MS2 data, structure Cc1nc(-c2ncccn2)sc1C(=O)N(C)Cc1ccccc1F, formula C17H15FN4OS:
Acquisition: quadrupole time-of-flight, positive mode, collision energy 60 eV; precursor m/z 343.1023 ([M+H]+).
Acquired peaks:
strong (>30%): 106.040 109.045
medium (5-30%): 70.995 79.030 83.030 123.002 124.009 136.009 176.029 177.036 178.043
weak (<5%): 146.053
CCS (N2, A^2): 175.5
